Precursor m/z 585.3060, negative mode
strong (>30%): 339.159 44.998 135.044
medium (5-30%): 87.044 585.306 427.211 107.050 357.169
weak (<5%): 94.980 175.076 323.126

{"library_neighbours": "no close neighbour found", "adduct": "[M+HCOO]-", "formula": "C32H44O7", "class": "Steroids and steroid derivatives / Pregnane steroids", "smiles": "CC(C)C(=O)OCC(=O)C12OC(C3CCCCC3)OC1CC1C3CCC4=CC(=O)C=CC4(C)C3C(O)CC12C", "name": "Ciclesonide", "instrument": "Orbitrap ID-X", "collision_energy": "NCE 15/20/60 merged"}
